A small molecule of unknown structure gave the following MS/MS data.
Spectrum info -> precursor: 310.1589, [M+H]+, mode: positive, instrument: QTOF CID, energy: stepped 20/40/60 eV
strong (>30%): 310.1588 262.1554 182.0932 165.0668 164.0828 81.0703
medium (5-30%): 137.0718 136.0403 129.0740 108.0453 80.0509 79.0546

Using [M+H]+, the arithmetic 310.1589 - 1.0073 gives 309.1516 Da for M.
Mass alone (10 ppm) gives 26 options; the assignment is C15H23N3O2S, error +1.7 ppm, RDBE 6.
Interpreting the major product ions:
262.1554 C14H20N3O2+, loss of methanethiol (CH4S)
182.0932 C8H12N3O2+, loss of C7H12S
165.0668 C8H9N2O2+, loss of C7H15NS
164.0828 C8H10N3O+, loss of C7H14OS
136.0403 C7H6NO2+, loss of C8H18N2S
129.0740 C7H13S+, loss of C8H11N3O2
108.0453 C6H6NO+, loss of C9H18N2OS
81.0703 C6H9+, loss of C9H15N3O2S
79.0546 C6H7+, loss of C9H17N3O2S
Final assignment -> 2,5,6-trimethyl-N-[3-(methylsulfanyl)cyclohexyl]-3-oxo-2,3-dihydropyridazine-4-carboxamide, C15H23N3O2S, C1(NC(=O)c2c(C)c(C)nn(C)c2=O)CCCC(SC)C1
